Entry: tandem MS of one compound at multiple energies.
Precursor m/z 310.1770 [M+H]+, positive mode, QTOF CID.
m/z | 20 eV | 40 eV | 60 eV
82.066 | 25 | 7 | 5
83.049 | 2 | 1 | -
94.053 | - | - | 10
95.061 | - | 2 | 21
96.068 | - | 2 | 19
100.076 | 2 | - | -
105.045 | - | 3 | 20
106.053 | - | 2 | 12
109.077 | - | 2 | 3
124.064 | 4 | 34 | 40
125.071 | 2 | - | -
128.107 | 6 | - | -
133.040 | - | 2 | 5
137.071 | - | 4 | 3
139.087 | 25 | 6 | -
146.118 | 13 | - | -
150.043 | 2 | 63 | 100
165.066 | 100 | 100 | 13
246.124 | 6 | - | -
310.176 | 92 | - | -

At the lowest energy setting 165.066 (C8H9N2O2+) is the base peak; at the highest, 150.043 (C7H6N2O2+) is.
Peak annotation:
165.066 C8H9N2O2+, 150.043 C7H6N2O2+, 146.118 C7H16NO2+, 139.087 C7H11N2O+, 124.064 C6H8N2O+, 106.053 C6H6N2+, 105.045 C6H5N2+, 96.068 C5H8N2+
Elemental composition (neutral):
C15H23N3O4
Inferred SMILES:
CCOC1CC(O)(CNC(=O)Nc2cc(C)cnc2OC)C1
